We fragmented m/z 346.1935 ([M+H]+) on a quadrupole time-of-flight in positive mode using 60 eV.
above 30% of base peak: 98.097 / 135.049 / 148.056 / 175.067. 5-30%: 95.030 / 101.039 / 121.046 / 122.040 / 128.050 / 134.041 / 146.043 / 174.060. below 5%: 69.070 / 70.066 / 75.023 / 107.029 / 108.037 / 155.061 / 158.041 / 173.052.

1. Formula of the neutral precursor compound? C19H24FN3O2
2. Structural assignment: C1CN(C(=O)Cc2ccn(-c3ccc(F)cc3)n2)CCC1COCC
